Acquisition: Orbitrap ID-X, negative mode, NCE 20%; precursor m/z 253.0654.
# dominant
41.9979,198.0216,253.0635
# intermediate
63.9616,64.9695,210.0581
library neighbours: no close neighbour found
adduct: [M-H]-
neutral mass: 254.0725
formula: C11H14N2O3S
precursor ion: C11H13N2O3S-
fragments: 41.9979 CNO-
diagnostic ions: 41.9979 = cyanate
smiles: Cc1ccc(S(=O)(=O)NC2CC2)cc1C(N)=O
